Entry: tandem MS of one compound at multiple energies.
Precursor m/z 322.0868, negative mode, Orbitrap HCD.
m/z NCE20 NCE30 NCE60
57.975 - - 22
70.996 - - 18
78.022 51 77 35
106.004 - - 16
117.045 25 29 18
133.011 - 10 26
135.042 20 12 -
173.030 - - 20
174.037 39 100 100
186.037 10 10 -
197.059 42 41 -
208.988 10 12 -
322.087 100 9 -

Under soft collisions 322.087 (C15H12N7S-) leads; under hard collisions 174.037 (C10H8NS-) leads.
Ion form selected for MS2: [M-H]-
Dominant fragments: 174.037 C10H8NS-, 173.030 C10H7NS-, 135.042 C4H3N6-
Identify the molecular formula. C15H13N7S
Structure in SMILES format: c1ccc(-c2csc(CCNc3ccc4nnnn4n3)n2)cc1
